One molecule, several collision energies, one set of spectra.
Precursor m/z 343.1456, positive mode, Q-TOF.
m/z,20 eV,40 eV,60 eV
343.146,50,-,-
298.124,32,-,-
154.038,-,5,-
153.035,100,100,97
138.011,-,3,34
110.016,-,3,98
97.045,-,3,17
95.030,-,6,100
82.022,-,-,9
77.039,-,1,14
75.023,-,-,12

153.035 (C8H6FO2+) dominates at low energy and 95.030 (C6H4F+) at high energy.
Which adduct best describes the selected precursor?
[M+H]+
Formula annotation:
C19H19FN2O3
Proposed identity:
1-(5-fluoro-2-methoxybenzoyl)-3-phenylpyrrolidine-3-carboxamide
SMILES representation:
COc1ccc(F)cc1C(=O)N1CCC(C(N)=O)(c2ccccc2)C1
